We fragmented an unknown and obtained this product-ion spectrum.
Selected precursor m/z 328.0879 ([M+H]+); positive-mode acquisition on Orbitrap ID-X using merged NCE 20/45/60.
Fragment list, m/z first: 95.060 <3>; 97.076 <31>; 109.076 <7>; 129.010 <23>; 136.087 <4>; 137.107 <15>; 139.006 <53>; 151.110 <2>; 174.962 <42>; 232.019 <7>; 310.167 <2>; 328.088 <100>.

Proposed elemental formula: C14H18ClN3O2S. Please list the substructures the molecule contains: sulfonamide, benzene ring, pyrazole, aryl chloride. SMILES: Cc1cc(C)n(CC(C)NS(=O)(=O)c2ccc(Cl)cc2)n1.
